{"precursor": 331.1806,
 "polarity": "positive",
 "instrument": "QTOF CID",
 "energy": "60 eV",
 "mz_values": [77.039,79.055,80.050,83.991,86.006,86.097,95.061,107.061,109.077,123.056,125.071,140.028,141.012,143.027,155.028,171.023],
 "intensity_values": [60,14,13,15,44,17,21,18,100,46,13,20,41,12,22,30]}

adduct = [M+H]+
formula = C14H26N4O3S
smiles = CCN(CC)S(=O)(=O)c1c(C)nn(CC(=O)NC(C)C)c1C
name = 2-[4-(diethylsulfamoyl)-3,5-dimethyl-1H-pyrazol-1-yl]-N-(propan-2-yl)acetamide
